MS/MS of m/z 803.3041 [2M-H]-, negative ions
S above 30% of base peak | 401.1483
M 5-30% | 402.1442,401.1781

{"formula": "C22H21F3N2O2", "instrument": "Bruker timsTOF Pro 2", "collision_energy": "20/40/60 eV combined", "ccs": "278.9"}
